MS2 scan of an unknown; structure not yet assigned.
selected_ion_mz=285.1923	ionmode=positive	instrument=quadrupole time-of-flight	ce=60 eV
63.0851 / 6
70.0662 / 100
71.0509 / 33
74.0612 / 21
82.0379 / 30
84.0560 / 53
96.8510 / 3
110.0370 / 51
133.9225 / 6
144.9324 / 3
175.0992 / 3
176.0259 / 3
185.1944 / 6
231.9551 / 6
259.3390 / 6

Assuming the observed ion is [M+H]+, M is 285.1923 - 1.0073 = 284.1850 Da.
8 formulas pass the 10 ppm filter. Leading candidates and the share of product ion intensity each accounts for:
C13H24N4O3 +0.6 ppm, 78%
C11H21FN8 -8.1 ppm, 46%
C11H23F3N4O +9.2 ppm, 47%
Highest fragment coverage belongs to C13H24N4O3, which deviates by +0.6 ppm and has RDBE 4.
Assigned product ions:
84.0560 C3H6N3+, loss of C10H19NO3
74.0612 C3H8NO+, loss of C10H17N3O2
71.0509 C4H7O+, loss of C9H18N4O2
70.0662 C4H8N+, loss of C9H17N3O3
Putative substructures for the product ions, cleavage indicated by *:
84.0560 *Nc1cnn(*)c1
74.0612 *CC(CO)N*
Structure: CC(C)(C)n1cc(NC(=O)NC(CO)CCOC)cn1 (C13H24N4O3).
